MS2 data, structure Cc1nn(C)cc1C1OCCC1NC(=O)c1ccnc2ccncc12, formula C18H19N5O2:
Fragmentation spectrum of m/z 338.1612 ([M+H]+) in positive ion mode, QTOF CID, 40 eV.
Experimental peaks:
109.0769 <13> C6H9N2+
129.0454 <81> C8H5N2+
131.0609 <19> C8H7N2+
157.0403 <100> C9H5N2O+
159.0559 <10> C9H7N2O+
174.0672 <12> C9H8N3O+
320.1522 <11> C18H18N5O+
